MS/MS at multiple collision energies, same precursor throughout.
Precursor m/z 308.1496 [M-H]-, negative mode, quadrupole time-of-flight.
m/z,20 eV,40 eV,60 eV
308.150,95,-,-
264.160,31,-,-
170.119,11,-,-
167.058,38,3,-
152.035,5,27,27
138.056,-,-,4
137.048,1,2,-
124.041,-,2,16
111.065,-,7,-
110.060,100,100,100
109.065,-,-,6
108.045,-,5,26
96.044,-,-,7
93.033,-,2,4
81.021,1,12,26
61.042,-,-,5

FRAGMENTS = 264.160 C15H22NO3-, 170.119 C9H16NO2-, 167.058 C8H9NO3-, 152.035 C7H6NO3-, 124.041 C6H6NO2-, 110.060 C6H8NO-, 108.045 C6H6NO-
FORMULA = C16H23NO5
SMILES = Cc1oc(CNC(=O)COC2CCCC(C)C2)cc1C(=O)O
